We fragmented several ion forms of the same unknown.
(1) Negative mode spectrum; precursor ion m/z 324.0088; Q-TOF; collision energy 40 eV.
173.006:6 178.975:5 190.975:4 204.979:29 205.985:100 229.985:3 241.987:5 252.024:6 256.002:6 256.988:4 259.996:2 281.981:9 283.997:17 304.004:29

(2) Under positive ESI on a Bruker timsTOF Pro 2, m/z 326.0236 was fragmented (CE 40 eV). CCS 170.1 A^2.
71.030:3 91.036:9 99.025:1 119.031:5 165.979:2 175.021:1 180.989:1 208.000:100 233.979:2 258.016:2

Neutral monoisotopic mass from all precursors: 325.0161 from 324.0088 as [M-H]-, 325.0163 from 326.0236 as [M+H]+.
FORMULA: C13H9F2N3OS2
FRAGMENTS: from the [M+H]+ precursor, 208.000 C8H6N3S2+; 119.031 C5H5F2O+; 91.036 C4H5F2+
SMILES: O=C(Nc1nc2ccc3scnc3c2s1)C1CC(F)(F)C1
